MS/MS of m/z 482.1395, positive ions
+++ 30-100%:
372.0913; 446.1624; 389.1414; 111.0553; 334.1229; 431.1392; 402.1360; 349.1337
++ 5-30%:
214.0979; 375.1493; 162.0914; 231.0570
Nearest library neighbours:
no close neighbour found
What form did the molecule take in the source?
[M+H]+
What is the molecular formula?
C24H21ClFN5O3
Q: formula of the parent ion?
C24H22ClFN5O3+
Identify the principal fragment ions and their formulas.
446.1624 C24H21FN5O3+; 431.1392 C23H18FN5O3+; 402.1360 C22H17FN5O2+; 372.0913 C19H16ClFN3O2+; 214.0979 C12H12N3O+; 111.0553 C5H7N2O+
Which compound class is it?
Diazines / Pyrimidines and pyrimidine derivatives
Resolved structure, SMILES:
COc1ccc(C(O)c2cc(-c3ncnc4cc(N5CCOCC5)ccc34)c(F)cc2Cl)nn1
Which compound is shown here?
nedisertib
Instrument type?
Orbitrap ID-X
Energy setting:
NCE 60
